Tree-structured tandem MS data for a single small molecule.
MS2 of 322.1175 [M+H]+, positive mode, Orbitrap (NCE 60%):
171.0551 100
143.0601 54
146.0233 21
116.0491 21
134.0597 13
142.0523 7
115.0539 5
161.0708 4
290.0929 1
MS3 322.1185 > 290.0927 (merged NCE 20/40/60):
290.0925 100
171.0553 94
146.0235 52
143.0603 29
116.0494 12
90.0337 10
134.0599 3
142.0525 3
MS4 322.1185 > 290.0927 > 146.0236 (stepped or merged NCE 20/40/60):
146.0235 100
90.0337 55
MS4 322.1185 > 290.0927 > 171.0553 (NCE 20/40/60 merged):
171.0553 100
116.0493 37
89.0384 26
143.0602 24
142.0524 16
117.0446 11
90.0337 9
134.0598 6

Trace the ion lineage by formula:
C18H16N3O3+ -(CH4O)-> C17H12N3O2+ -(C9H8N2)-> C8H4NO2+
C18H16N3O3+ -(CH4O)-> C17H12N3O2+ -(C7H5NO)-> C10H7N2O+
Elemental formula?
C18H15N3O3
Connectivity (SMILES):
c1ccc(C(=O)OC)c(NC(=O)c2ccc(-n3cccn3)cc2)c1
